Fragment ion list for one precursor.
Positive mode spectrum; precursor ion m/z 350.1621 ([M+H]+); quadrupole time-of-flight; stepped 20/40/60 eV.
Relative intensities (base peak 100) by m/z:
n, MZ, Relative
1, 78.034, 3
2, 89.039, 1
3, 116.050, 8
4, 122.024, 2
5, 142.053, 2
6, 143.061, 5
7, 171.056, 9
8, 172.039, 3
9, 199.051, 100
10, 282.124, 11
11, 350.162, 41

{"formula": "C19H19N5O2", "smiles": "O=C(c1cccnc1Oc1cccnc1)N1CCCC(n2cccn2)C1"}
